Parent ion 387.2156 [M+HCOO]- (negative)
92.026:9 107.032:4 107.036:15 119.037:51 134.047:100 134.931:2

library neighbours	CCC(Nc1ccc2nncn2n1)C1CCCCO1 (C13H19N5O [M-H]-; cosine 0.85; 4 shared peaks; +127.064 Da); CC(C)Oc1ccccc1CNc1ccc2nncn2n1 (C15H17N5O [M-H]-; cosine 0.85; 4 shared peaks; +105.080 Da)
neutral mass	342.2168
formula	C18H26N6O
precursor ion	C19H27N6O3-
smiles	O=C(NC1CCCCCC1)C1CCN(c2ccc3nncn3n2)CC1
instrument	Bruker timsTOF Pro 2
collision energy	60 eV
ccs	203.8
